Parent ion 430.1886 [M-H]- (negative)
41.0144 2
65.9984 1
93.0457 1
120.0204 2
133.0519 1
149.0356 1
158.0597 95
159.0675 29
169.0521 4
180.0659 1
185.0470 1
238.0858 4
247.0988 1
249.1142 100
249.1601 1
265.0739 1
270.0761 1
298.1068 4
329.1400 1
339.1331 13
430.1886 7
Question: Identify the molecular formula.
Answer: C24H25N5O3
Question: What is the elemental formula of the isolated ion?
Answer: C24H24N5O3-
Question: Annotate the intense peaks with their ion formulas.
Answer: 339.1331 C17H17N5O3-
Question: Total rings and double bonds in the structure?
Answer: 15
Question: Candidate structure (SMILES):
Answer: COCCNC(=O)Cc1c(C)n(Cc2ccccc2)c2nc(-c3ccccc3)nn2c1=O
Question: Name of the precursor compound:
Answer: 2-{4-BENZYL-5-METHYL-7-OXO-2-PHENYL-4H,7H-[1,2,4]TRIAZOLO[1,5-A]PYRIMIDIN-6-YL}-N-(2-METHOXYETHYL)ACETAMIDE
Question: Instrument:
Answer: Orbitrap ID-X, MSn scans merged into one pseudo-MS2
Question: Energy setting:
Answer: NCE 20/30/40/60 merged
